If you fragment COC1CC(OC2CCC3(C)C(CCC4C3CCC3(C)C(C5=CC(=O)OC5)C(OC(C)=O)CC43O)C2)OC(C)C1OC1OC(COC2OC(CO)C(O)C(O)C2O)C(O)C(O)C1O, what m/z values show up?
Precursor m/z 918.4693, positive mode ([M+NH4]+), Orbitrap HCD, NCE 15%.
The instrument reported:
# MAJOR (> 30 %)
113.060, 189.076 [C8H13O5+], 325.113 [C12H21O10+], 433.259 [C25H37O6+]
# MODERATE (5–30 %)
95.049, 145.050 [C6H9O4+], 145.086, 163.060 [C6H11O5+], 257.102, 275.113, 355.227 [C23H31O3+], 373.238 [C23H33O4+]
